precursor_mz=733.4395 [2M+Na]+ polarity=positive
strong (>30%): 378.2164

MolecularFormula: C21H29N3O2. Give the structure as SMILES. CCN1CC(CN(C)C(=O)c2cc(C)n(CC)c2C)Oc2ccccc21. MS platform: Bruker timsTOF Pro 2. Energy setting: 40 eV. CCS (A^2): 266.1.
